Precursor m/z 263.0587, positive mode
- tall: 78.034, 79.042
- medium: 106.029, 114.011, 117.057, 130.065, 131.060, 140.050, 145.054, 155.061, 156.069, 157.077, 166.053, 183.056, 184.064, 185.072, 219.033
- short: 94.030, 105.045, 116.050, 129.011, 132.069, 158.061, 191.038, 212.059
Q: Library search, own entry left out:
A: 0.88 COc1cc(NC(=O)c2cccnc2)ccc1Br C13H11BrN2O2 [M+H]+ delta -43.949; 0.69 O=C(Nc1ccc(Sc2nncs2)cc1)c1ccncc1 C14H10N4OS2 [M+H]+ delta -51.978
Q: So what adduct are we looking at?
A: [M+H]+
Q: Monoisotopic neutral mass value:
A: 262.0509
Q: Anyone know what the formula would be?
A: C13H11ClN2O2
Q: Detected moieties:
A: amide; methoxy; benzene ring; pyridine; aryl chloride
Q: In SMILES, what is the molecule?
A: n1cccc(C(=O)Nc2ccc(Cl)c(OC)c2)c1
Q: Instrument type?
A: Bruker timsTOF Pro 2
Q: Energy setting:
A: 60 eV
Q: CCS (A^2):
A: 165.4
